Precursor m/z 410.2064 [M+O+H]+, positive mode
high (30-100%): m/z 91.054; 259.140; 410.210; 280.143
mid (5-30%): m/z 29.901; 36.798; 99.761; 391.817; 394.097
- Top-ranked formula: C23H27N3O3
- Which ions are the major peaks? 280.143 C17H18N3O+, 91.054 C7H7+
- Identify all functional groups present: amide, benzene ring, morpholine, furan, imidazole
- Molecule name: 2-(2-cyclohexyl-1H-1,3-benzodiazol-1-yl)-1-[3-(furan-2-yl)morpholin-4-yl]ethan-1-one
- Elucidated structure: O=C(Cn1c(C2CCCCC2)nc2ccccc21)N1CCOCC1c1ccco1
- MS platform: Bruker timsTOF Pro 2
- Which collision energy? 40 eV
- Collision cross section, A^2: 198.1
